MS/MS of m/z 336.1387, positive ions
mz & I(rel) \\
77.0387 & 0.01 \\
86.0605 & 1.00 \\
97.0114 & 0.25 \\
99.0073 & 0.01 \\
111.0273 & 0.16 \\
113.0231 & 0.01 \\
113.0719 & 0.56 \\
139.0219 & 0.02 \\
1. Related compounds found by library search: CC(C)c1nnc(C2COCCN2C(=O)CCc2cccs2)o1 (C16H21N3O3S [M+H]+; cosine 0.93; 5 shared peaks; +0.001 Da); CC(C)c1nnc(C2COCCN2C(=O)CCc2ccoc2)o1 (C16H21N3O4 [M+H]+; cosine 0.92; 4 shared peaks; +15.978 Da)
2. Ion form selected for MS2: [M+H]+
3. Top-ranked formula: C16H21N3O3S
4. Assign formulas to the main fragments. 113.0719 C5H9N2O+, 111.0273 C6H7S+, 97.0114 C5H5S+, 86.0605 C4H8NO+
5. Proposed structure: CC(C)c1nnc(C2COCCN2C(=O)CCc2ccsc2)o1
6. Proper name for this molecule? 1-{3-[5-(propan-2-yl)-1,3,4-oxadiazol-2-yl]morpholin-4-yl}-3-(thiophen-3-yl)propan-1-one
7. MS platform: Bruker timsTOF Pro 2
8. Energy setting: 40 eV
9. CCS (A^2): 172.1
